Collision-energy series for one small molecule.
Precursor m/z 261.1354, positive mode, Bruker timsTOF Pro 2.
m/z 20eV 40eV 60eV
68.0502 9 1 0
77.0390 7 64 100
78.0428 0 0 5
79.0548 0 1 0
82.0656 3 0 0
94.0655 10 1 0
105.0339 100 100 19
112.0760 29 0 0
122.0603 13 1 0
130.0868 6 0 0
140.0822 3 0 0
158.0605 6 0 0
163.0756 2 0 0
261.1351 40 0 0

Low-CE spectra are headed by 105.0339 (C7H5O+); high-CE spectra are headed by 77.0390 (C6H5+).
Question: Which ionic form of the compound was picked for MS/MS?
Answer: [M+H]+
Question: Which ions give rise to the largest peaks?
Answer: 122.0603 C7H8NO+; 105.0339 C7H5O+; 77.0390 C6H5+
Question: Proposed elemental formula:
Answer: C13H16N4O2
Question: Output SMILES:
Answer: CC(O)Cn1cc(CNC(=O)c2ccccc2)nn1
Question: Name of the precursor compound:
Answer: N-{[1-(2-hydroxypropyl)-1H-1,2,3-triazol-4-yl]methyl}benzamide
